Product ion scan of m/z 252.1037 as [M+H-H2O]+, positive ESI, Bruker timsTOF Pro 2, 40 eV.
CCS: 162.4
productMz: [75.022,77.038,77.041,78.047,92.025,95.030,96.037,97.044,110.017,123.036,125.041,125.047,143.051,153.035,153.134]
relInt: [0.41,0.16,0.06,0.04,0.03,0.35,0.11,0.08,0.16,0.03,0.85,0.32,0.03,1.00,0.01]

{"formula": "C13H16FNO4", "smiles": "COc1cc(C(=O)NCC(C)(C)C(=O)O)ccc1F", "name": "3-[(4-fluoro-3-methoxyphenyl)formamido]-2,2-dimethylpropanoic acid"}
